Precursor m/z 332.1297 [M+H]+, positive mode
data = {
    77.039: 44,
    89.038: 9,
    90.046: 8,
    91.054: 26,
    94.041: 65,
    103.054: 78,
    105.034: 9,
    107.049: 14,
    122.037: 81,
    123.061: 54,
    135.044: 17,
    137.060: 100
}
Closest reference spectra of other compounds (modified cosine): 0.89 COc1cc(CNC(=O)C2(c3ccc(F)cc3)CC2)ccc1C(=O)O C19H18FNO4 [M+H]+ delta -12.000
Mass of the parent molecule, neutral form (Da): 331.1220
Candidate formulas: C12H26ClNO5S (+1.2 ppm), C18H18FNO4 (+1.3 ppm), C15H23Cl2N3O (+1.8 ppm); 58 CHNOPSFCl formulas within 10 ppm
MolecularFormula: C18H18FNO4
Name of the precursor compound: 4-{[2-(2-fluorophenyl)propanamido]methyl}-2-methoxybenzoic acid
Which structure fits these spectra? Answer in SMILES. c1cc(CNC(=O)C(C)c2ccccc2F)cc(OC)c1C(=O)O
Instrument: Bruker timsTOF Pro 2
CE: 60 eV
Collision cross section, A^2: 180.7
